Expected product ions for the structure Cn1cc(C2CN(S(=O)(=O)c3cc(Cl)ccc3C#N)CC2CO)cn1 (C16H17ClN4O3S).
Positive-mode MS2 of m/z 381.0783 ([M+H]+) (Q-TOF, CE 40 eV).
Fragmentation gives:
         Peak m/z RelativeIntensity
-----------------------------------
          228.983                20
          199.957                45
          164.001                19
          163.110                25
          162.103                32
          153.103                18
          148.090                21
          147.092                53
          139.087                58
          135.995                14
          135.092                94
          133.076                22
          132.069                16
          121.076                68
          106.065                19
           95.060               100
           94.065                28
           83.060                12
           80.050                10
